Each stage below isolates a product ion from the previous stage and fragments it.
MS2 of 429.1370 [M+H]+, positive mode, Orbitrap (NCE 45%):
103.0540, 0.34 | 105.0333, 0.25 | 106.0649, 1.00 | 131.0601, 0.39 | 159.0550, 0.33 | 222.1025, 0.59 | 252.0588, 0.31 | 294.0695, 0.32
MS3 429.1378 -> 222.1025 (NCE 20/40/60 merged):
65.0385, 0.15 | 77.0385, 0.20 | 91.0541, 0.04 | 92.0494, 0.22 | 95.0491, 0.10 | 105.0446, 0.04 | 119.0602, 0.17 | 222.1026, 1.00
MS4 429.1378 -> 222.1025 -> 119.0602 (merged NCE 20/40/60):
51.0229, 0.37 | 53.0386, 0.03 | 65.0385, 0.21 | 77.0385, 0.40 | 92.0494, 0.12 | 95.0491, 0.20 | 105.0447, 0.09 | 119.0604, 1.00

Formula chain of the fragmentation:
C24H21N4O2S+ -(C10H9NO2S)-> C14H12N3+
{"formula": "C24H20N4O2S", "smiles": "CC(=O)Nc1ccc(C(=O)CSc2nnc(-c3ccccc3)n2-c2ccccc2)cc1"}
